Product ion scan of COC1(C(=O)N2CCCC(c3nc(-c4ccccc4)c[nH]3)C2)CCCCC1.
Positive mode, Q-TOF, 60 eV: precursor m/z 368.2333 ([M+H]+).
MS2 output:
strong (>30%): 81.0711 113.0971 171.0927 199.1241
medium (5-30%): 79.0556 109.0657 118.0662 157.0768 158.0847 159.0923 211.1234 228.1505
